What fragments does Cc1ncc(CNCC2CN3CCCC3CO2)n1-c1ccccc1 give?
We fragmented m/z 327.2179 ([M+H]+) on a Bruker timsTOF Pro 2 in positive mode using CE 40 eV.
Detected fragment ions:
- strong [over 30%]: 171.0926 [C11H11N2+]
- medium [5 to 30%]: 130.0662; 159.0926 [C10H11N2+]
- weak [up to 5%]: 103.0553; 126.0931 [C7H12NO+]
CCS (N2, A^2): 184.1
